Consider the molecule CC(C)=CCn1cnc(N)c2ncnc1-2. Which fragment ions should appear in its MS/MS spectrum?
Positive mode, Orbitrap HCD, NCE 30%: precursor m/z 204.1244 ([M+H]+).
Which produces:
(136.0616 100) (C5H6N5+)
(69.0697 19) (C5H9+)
